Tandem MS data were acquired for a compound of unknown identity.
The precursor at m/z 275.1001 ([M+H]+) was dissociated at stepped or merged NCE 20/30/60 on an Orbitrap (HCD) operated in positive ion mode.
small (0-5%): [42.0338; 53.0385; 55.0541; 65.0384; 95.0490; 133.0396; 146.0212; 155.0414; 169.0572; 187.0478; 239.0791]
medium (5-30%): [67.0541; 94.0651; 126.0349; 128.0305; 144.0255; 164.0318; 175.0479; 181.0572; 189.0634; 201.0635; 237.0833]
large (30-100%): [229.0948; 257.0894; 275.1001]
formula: C12H13F3N2O2
smiles: O=C(O)C1CCCN(c2ncccc2C(F)(F)F)C1
